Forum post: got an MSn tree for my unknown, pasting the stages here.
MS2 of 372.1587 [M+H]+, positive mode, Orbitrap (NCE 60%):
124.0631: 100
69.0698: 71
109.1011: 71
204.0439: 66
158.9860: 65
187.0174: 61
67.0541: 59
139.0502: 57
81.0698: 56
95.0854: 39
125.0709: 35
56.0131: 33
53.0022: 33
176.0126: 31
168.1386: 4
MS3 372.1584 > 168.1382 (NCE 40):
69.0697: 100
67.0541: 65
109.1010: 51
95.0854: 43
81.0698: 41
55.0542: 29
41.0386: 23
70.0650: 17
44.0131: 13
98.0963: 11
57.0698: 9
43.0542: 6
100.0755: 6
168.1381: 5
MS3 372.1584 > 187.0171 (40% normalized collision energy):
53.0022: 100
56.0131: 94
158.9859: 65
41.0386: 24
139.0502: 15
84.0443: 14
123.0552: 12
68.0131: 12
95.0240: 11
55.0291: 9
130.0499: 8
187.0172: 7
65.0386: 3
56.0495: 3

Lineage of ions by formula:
C16H26N3O5S+ -(C6H8N2O4S)-> C10H18NO+
C16H26N3O5S+ -(C10H19NO2)-> C6H7N2O3S+
formula	C16H25N3O5S
smiles	CC(C)C1CC(CC(=O)NS(=O)(=O)c2cnn3c2OCCC3)CCO1
